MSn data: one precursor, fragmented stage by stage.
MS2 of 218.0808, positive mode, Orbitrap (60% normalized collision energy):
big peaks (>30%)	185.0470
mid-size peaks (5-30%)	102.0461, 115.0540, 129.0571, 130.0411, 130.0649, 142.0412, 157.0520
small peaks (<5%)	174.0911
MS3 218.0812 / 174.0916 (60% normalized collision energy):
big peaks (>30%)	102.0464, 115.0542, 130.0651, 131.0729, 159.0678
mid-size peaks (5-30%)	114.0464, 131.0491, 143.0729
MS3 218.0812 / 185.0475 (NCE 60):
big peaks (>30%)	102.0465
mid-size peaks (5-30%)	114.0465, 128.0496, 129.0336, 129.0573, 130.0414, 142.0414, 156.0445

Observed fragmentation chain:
C12H12NO3+, minus CO2 gives C11H12NO+
C12H12NO3+, minus CH5O gives C11H7NO2+
adduct: [M+H]+
formula: C12H11NO3
smiles: COc1ccccc1-c1c[nH]cc1C(=O)O
